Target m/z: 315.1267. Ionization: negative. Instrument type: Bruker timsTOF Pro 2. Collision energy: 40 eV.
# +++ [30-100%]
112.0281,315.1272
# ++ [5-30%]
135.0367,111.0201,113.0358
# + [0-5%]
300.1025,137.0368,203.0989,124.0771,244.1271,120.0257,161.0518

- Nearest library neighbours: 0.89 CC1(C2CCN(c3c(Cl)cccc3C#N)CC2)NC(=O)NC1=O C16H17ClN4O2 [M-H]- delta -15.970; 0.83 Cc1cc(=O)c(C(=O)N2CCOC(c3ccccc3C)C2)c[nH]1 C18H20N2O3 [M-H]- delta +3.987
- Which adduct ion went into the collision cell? [M-H]-
- Formula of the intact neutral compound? C16H17FN4O2
- If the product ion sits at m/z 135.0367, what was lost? C9H12N2O2
- Functional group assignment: imide, aniline nitrogen, nitrile, urea, benzene ring, piperidine, aryl fluoride
- Elucidated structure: Fc1cccc(N2CCC(C3(C)NC(=O)NC3=O)CC2)c1C#N
